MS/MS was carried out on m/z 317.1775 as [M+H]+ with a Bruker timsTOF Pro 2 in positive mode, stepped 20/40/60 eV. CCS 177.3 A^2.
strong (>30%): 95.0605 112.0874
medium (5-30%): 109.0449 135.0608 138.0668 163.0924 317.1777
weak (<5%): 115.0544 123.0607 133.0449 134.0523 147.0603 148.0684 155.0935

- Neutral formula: C17H21FN4O
- Deduced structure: CC1CCc2c(F)cccc2C1NC(=O)NCc1nccn1C
